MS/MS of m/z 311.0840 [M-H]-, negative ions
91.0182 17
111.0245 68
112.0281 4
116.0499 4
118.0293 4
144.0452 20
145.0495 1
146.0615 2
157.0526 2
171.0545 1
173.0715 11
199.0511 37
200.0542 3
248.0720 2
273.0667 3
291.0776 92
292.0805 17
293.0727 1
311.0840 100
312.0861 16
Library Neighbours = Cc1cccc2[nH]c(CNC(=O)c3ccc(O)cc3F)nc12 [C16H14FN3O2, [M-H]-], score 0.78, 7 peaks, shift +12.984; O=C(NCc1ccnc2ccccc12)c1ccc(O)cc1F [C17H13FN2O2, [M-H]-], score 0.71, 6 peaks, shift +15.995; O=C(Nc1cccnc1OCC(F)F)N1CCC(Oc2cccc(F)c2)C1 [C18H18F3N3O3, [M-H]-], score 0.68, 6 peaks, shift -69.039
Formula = C17H13FN2O3
Precursor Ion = C17H12FN2O3-
Fragments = 291.0776 C17H11N2O3-, 199.0511 C11H7N2O2-, 173.0715 C10H9N2O-, 144.0452 C9H6NO-, 91.0182 C6H3O-
Groups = amide, phenol, benzene ring, pyridine, aryl fluoride
Smiles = c1(=O)cc(CNC(=O)c2c(O)cccc2F)c2ccccc2[nH]1
Instrument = Bruker timsTOF Pro 2
Collision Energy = 20/40/60 eV combined
Ccs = 184.2
